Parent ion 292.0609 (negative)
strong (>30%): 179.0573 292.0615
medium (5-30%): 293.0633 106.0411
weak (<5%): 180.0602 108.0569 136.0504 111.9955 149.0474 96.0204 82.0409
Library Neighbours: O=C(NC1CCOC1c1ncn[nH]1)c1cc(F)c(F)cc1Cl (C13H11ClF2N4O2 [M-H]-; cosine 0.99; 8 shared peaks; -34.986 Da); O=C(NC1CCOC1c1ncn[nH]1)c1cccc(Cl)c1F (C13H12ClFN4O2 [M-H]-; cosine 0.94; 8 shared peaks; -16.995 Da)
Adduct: [M-H]-
Formula: C12H12ClN5O2
Fragments: 179.0573 C7H7N4O2-; 136.0504 C6H6N3O-; 108.0569 C5H6N3-; 106.0411 C5H4N3-
Smiles: O=C(NC1CCOC1c1ncn[nH]1)c1ccncc1Cl
Instrument: Bruker timsTOF Pro 2
Collision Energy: stepped 20/40/60 eV
Ccs: 163.3
